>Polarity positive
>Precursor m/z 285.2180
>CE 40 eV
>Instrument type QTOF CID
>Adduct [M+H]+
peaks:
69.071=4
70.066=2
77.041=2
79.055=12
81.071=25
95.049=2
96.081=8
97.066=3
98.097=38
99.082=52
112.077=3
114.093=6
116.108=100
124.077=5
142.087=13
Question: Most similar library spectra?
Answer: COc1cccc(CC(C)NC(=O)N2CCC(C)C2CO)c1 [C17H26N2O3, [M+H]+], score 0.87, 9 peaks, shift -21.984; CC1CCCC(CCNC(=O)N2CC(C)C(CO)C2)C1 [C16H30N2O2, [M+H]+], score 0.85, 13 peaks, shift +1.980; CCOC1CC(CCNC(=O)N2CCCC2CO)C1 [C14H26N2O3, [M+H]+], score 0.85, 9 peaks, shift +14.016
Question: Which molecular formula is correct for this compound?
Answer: C15H28N2O3
Question: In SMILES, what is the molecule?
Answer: CC(C)(C)OC1CC(NC(=O)N2CCC(CCO)C2)C1
